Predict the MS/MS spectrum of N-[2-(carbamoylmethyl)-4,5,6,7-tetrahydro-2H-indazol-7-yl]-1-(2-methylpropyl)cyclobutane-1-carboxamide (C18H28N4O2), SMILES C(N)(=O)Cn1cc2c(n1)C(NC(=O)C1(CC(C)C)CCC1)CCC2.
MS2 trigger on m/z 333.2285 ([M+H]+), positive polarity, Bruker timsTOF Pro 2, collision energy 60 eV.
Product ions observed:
m=133.0765 h=100 "C8H9N2+"
m=121.0766 h=30 "C7H9N2+"
m=106.0657 h=20 "C7H8N+"
m=79.0548 h=18 "C6H7+"
m=131.0611 h=14 "C8H7N2+"
m=178.0980 h=12 "C9H12N3O+"
m=77.0391 h=9 "C6H5+"
m=118.0530 h=8 "C7H6N2+"
m=94.0655 h=5 "C6H8N+"
m=150.1030 h=4 "C8H12N3+"
m=104.0502 h=4 "C7H6N+"
m=103.0547 h=3 "C8H7+"
Ion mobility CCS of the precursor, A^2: 181.8
